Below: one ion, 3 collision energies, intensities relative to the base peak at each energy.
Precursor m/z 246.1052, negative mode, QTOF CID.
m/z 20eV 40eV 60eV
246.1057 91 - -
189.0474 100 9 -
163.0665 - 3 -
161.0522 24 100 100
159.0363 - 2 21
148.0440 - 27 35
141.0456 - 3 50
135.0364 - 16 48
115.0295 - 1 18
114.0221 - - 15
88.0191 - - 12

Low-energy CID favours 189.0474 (C10H6FN2O-), whereas high-energy CID favours 161.0522 (C9H6FN2-).
{"adduct": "[M-H]-", "fragments": "189.0474 C10H6FN2O-; 161.0522 C9H6FN2-; 148.0440 C8H5FN2-; 141.0456 C9H5N2-; 135.0364 C7H4FN2-; 115.0295 C7H3N2-; 114.0221 C7H2N2-", "formula": "C13H14FN3O", "smiles": "[nH]1c(CCC(=O)NC2CC2)nc2c(F)cccc12"}
